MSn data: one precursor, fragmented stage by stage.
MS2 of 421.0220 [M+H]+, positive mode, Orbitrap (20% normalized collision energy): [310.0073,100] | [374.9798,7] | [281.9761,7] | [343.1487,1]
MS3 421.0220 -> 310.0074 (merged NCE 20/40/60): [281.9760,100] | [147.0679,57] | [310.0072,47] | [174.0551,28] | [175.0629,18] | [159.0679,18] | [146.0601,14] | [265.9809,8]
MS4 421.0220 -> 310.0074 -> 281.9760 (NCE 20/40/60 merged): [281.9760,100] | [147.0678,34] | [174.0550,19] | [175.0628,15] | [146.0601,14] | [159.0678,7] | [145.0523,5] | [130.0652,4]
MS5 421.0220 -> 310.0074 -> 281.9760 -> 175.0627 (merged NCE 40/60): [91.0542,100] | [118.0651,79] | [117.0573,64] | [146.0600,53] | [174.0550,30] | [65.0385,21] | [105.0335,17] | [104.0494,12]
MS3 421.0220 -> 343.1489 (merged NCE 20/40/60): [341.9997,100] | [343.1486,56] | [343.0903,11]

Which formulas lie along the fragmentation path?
C18H18BrN2O3S+ -(C5H5NS)-> C13H13BrNO3+ -(C2H4)-> C11H9BrNO3+
Formula: C18H17BrN2O3S
Smiles: CCOC(=O)c1c(CSc2ccccn2)n(C)c2cc(Br)c(O)cc12
